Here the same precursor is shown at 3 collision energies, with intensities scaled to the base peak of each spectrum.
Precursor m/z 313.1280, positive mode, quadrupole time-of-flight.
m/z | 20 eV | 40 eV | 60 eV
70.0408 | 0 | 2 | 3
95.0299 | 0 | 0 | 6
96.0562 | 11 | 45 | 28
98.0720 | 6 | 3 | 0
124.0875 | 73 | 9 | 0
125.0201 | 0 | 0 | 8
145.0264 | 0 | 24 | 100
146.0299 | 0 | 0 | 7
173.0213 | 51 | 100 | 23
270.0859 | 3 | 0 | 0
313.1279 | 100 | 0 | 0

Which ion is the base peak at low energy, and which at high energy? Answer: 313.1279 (C14H16F3N4O+) and 145.0264 (C7H4F3+), respectively.
Adduct	[M+H]+
Formula	C14H15F3N4O
Name	3-(difluoromethyl)-N-[1-(1-ethyl-1H-1,2,4-triazol-5-yl)ethyl]-4-fluorobenzamide
Smiles	CCn1ncnc1C(C)NC(=O)c1ccc(F)c(C(F)F)c1
